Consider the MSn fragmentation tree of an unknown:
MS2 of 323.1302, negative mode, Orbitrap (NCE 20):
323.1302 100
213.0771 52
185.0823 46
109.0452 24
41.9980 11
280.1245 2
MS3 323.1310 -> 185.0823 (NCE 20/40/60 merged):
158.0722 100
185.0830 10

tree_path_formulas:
C18H16FN4O- -(C8H7FO)-> C10H9N4-
{"adduct": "[M-H]-", "formula": "C18H17FN4O", "smiles": "Cn1nccc1-c1cncc(CNC(=O)Cc2ccc(F)cc2)c1"}
